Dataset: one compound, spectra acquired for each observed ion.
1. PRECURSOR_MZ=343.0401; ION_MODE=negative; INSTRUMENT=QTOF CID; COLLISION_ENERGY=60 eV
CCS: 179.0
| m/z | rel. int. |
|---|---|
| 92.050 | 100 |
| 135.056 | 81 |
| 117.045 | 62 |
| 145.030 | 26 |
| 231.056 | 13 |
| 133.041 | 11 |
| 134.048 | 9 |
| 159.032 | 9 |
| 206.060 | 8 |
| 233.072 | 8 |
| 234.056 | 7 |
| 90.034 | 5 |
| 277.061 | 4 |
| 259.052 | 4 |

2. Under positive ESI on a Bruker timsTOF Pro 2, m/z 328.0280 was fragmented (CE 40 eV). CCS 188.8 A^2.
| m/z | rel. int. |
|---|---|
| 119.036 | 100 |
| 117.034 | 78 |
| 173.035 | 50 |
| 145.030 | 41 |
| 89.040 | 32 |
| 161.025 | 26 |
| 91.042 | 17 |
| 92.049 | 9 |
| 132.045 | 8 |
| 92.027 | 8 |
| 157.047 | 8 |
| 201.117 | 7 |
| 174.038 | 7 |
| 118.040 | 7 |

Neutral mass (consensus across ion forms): 344.0474 from 343.0401 as [M-H]-; 344.0473 from 328.0280 as [M+H-NH3]+
Formula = C16H12N2O5S
Fragments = from the [M+H-NH3]+ precursor, 119.036 C7H5NO+; 117.034 C8H5O+; 92.049 C6H6N+; 91.042 C6H5N+; 89.040 C7H5+
Smiles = NC(=O)c1ccc(NS(=O)(=O)c2ccc3oc(=O)ccc3c2)cc1
Name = 4-(2-oxo-2H-chromene-6-sulfonamido)benzamide
